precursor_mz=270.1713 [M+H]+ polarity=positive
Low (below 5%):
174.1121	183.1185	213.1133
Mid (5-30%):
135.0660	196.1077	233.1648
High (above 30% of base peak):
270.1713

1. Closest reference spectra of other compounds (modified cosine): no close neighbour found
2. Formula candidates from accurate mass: C15H19N5 (-0.1 ppm), C11H24FNO5 (+0.6 ppm), C7H23N7O2S (+2.3 ppm), C12H20FN5O (-4.3 ppm), C14H23NO4 (+4.9 ppm)
3. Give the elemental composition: C15H19N5
4. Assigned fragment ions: 213.1133 C12H13N4+, 135.0660 C6H7N4+
5. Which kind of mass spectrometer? Orbitrap ID-X
6. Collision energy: NCE 20
